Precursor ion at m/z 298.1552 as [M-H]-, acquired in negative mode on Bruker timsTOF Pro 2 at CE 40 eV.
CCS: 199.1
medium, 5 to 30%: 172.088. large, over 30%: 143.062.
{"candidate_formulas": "C12H21F4N3O (+1.3 ppm), C17H21N3O2 (-3.0 ppm), C11H27Cl2N5 (-6.3 ppm), C14H22FN3O3 (-6.8 ppm), C16H26ClNO2 (-9.1 ppm); 21 CHNOPSFCl formulas within 10 ppm", "formula": "C17H21N3O2", "fragments": "172.088 C10H10N3-; 143.062 C9H7N2-", "smiles": "COC1(CC(=O)N2CC(c3nc4ccccc4[nH]3)C2)CCC1"}
